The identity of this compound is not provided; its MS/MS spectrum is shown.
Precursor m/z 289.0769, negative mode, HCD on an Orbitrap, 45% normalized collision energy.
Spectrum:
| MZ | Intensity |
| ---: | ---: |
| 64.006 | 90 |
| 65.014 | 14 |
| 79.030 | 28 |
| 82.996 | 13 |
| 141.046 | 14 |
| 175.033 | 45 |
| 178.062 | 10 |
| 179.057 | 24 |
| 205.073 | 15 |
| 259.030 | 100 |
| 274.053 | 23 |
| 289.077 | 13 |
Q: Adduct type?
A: [M-H]-
Q: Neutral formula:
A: C13H14N4O2S
Q: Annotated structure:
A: CC(Nc1c(C#N)c(=O)n(C)c(=O)n1C)c1ccsc1
Q: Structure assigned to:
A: 1,3-dimethyl-2,4-dioxo-6-{[1-(thiophen-3-yl)ethyl]amino}-1,2,3,4-tetrahydropyrimidine-5-carbonitrile
